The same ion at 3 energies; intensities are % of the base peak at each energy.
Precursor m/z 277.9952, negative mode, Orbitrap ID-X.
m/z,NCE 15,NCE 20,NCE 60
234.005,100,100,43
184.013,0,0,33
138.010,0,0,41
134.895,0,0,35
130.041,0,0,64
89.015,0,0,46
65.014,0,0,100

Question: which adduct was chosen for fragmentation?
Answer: [M-H]-
Question: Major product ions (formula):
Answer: 234.005 C8H4ClF3N3-, 184.013 C7HF3N3-, 130.041 C7H4N3-
Question: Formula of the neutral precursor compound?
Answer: C9H5ClF3N3O2
Question: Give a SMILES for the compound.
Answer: C(=O)(O)c1nn2c(C(F)(F)F)cc(C)nc2c1Cl
